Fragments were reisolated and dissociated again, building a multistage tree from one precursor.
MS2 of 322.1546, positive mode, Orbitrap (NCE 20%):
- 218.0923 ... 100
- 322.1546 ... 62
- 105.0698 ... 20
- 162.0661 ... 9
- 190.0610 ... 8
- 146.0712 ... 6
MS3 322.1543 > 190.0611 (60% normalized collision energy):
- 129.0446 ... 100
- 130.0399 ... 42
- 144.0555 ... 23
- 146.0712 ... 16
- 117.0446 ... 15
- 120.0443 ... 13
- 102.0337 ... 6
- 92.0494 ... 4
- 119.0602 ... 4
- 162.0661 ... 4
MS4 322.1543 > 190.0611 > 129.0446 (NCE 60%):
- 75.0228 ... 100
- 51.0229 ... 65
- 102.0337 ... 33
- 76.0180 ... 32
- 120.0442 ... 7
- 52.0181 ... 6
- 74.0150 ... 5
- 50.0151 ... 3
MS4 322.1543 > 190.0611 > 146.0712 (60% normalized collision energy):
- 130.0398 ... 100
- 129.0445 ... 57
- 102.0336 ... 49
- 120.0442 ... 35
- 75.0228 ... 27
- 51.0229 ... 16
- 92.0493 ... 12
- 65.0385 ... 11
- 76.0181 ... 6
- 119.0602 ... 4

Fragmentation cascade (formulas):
C19H20N3O2+ -(C10H12)-> C9H8N3O2+ -(CH3NO2)-> C8H5N2+
C19H20N3O2+ -(C10H12)-> C9H8N3O2+ -(CO2)-> C8H8N3+
{"adduct": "[M+H]+", "formula": "C19H19N3O2", "smiles": "c1ccc2nc(C(=O)OCC)nc(NC(C)c3ccccc3)c2c1"}
